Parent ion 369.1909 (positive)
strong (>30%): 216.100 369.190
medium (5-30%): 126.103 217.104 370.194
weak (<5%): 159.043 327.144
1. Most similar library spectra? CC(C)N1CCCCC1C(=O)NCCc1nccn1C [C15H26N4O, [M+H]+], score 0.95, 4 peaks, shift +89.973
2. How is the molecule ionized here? [M+H]+
3. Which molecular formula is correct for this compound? C18H23F3N4O
4. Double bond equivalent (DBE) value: 8
5. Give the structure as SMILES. CC(C(=O)Nc1ccnn1C(C)C)N(C)Cc1ccc(C(F)(F)F)cc1
6. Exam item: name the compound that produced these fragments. 2-[methyl({[4-(trifluoromethyl)phenyl]methyl})amino]-N-[1-(propan-2-yl)-1H-pyrazol-5-yl]propanamide
7. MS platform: Bruker timsTOF Pro 2
8. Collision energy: 20 eV
9. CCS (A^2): 187.6
